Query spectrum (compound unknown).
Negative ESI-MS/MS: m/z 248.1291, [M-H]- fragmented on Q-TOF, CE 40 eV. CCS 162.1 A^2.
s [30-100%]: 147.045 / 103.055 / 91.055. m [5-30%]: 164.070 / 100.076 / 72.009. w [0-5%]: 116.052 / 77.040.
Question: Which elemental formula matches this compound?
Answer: C14H19NO3
Question: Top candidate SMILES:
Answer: CCCCC(=O)NC(Cc1ccccc1)C(=O)O
